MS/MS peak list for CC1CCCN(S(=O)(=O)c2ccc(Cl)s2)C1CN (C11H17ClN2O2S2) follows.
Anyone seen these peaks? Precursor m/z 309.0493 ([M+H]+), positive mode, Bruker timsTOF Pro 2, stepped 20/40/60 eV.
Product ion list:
data <- data.frame(MZ = c(292.0235, 180.9184, 309.0499, 104.9566, 223.9606, 132.9516, 72.9848, 116.9566, 98.0972, 110.0970, 191.0852),
  y = c(100, 62, 41, 39, 21, 21, 15, 14, 12, 8, 7),
  label = c("C11H15ClNO2S2+", "C4H2ClO2S2+", "C11H18ClN2O2S2+", NA, "C6H7ClNO2S2+", NA, "CHN2S+", "C4H2ClS+", "C6H12N+", "C7H12N+", "C7H15N2O2S+"))
